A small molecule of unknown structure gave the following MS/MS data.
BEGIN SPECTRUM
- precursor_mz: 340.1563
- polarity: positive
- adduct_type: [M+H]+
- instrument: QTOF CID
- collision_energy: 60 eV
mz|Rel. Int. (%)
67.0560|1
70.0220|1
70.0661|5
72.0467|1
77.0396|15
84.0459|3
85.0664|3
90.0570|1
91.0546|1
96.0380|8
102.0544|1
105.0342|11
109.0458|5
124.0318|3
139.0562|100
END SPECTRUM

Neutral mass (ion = [M+H]+): 340.1563 - 1.0073 = 339.1490 Da.
43 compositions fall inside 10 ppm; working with C17H22FNO5 (+2.4 ppm; RDBE 7).
Main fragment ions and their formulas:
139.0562 C8H8FO+, loss of C9H15NO4
109.0458 C7H6F+, loss of C10H17NO5; fluorobenzyl
96.0380 C6H5F+, loss of C11H18NO5
70.0661 C4H8N+, loss of C13H15FO5
Possible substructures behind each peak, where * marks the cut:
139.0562 *Cc1ccc(OC)c(F)c1
109.0458 *Cc1ccc(*)c(F)c1
96.0380 *c1ccc(*)c(F)c1
Name: 3-[2-(3-fluoro-4-methoxyphenyl)-N-(oxan-4-yl)acetamido]propanoic acid; Formula: C17H22FNO5; SMILES: COc1ccc(CC(=O)N(CCC(=O)O)C2CCOCC2)cc1F
